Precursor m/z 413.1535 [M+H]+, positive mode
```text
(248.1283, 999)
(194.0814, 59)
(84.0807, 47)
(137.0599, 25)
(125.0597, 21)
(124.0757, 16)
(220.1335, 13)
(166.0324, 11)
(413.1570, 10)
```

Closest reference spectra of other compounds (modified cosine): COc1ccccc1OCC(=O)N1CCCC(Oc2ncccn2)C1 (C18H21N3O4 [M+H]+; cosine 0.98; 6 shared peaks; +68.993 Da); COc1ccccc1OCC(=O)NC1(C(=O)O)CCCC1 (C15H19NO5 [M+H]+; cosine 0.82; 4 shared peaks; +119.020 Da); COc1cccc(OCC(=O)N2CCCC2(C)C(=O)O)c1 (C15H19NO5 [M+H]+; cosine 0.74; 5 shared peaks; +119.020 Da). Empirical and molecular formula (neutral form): C22H24N2O4S. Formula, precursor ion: C22H25N2O4S+. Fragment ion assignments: 248.1283 C14H18NO3+; 194.0814 C10H12NO3+; 84.0807 C5H10N+. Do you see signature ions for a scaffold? 84.0807 = tetrahydropyridinium (piperidine type). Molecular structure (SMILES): COc1ccccc1OCC(=O)N1CCC(Oc2nc3c(C)cccc3s2)CC1. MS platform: Orbitrap ID-X. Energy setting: 15% (normalized).
